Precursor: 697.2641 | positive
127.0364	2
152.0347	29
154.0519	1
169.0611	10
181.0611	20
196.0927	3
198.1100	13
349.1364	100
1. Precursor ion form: [2M+H]+
2. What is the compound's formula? C18H18F2N2O3
3. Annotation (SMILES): COc1cc(=O)[nH]cc1C(=O)N1CCCC1Cc1cc(F)ccc1F
4. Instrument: Bruker timsTOF Pro 2
5. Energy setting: 60 eV
6. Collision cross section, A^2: 250.1
